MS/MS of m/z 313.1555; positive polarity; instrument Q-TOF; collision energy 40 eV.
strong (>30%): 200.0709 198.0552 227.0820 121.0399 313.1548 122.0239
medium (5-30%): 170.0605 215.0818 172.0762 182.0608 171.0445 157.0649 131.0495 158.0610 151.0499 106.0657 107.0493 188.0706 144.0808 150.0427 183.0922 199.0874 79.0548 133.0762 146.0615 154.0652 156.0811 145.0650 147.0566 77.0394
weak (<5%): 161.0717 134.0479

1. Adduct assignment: [M+H]+
2. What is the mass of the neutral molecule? 312.1474
3. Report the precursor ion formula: C18H21N2O3+
4. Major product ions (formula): 227.0820 C13H11N2O2+; 200.0709 C12H10NO2+; 198.0552 C12H8NO2+; 122.0239 C6H4NO2+; 121.0399 C6H5N2O+
5. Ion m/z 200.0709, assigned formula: C12H10NO2+
6. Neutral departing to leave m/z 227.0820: C5H10O
7. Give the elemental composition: C18H20N2O3
8. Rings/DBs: 10
9. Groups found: amide, alcohol, benzene ring, pyridine
10. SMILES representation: C(C)(C)(O)C1CN(C(=O)c2cnccc2Oc2ccccc2)C1
